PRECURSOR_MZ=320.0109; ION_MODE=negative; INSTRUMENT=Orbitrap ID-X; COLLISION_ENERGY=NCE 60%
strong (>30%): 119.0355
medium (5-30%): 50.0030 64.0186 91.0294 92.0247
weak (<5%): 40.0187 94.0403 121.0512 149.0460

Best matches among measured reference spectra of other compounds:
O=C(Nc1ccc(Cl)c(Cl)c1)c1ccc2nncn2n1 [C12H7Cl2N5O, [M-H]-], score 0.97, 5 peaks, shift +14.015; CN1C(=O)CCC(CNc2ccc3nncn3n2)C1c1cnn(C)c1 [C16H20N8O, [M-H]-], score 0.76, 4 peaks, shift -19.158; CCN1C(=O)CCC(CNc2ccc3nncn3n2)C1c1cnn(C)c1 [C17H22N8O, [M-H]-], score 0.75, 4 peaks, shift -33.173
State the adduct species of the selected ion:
[M-H]-
Neutral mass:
321.0184
Molecular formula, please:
C13H9Cl2N5O
Annotation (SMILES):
O=C(NCc1ccc(Cl)cc1Cl)c1ccc2nncn2n1
